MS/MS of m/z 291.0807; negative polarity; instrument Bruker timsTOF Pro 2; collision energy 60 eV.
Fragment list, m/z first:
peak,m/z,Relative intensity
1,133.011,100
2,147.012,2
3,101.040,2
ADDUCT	[M-H]-
FORMULA	C14H16N2O3S
FRAGMENTS	133.011 C8H5S-
RDBE	8
SMILES	O=C(NCc1cc2ccccc2s1)NC1COCC1O
